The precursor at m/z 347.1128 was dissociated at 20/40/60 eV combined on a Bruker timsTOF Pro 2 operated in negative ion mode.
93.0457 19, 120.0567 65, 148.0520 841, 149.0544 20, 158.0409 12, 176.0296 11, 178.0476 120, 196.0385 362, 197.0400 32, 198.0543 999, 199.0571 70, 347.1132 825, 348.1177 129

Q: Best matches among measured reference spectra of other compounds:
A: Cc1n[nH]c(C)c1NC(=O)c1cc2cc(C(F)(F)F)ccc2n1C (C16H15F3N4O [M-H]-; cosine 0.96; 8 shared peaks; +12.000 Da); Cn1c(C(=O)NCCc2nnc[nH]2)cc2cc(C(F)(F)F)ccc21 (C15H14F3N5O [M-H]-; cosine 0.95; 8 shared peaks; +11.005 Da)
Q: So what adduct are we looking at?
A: [M-H]-
Q: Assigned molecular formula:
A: C17H15F3N4O
Q: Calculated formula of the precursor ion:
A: C17H14F3N4O-
Q: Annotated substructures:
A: amide; benzene ring; indole; pyrimidine; trifluoromethyl
Q: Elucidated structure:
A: O=C(NCc1ccnc(C)n1)c1cc2cc(C(F)(F)F)ccc2n1C
